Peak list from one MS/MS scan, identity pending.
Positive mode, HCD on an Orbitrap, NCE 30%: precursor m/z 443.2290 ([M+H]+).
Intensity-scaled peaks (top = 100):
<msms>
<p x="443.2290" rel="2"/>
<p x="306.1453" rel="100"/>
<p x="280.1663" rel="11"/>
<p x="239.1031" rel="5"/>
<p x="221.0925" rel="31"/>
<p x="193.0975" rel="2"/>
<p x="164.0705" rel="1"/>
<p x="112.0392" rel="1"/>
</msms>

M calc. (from [M+H]+): 443.2290 - 1.0073 = 442.2217 Da
Note: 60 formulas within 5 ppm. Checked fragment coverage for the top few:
C23H30N4O5 +0.2 ppm, 100%
C16H30N10O3S -1.3 ppm, 100%
C20H31FN4O6 -2.4 ppm, 100%
Candidate C23H30N4O5 preferred (+0.2 ppm, RDBE 11); candidates such as C16H30N10O3S achieve the same coverage only with more heteroatom kinds.
The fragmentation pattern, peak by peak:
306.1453 C15H20N3O4+, loss of C8H11NO
280.1663 C14H22N3O3+, loss of C9H9NO2
221.0925 C11H13N2O3+, loss of C12H18N2O2
Observed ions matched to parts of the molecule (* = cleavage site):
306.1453 *C(=O)N1CCC(c2nc(C(=O)N3CCOCC3)c(C)o2)CC1
280.1663 *N1CCC(c2nc(C(=O)N3CCOCC3)c(C)o2)CC1
The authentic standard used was N-(4-METHOXY-2-METHYLPHENYL)-4-[5-METHYL-4-(MORPHOLINE-4-CARBONYL)-1,3-OXAZOL-2-YL]PIPERIDINE-1-CARBOXAMIDE, C23H30N4O5, SMILES C1CC(c2nc(C(=O)N3CCOCC3)c(C)o2)CCN1C(=O)Nc1ccc(OC)cc1C.
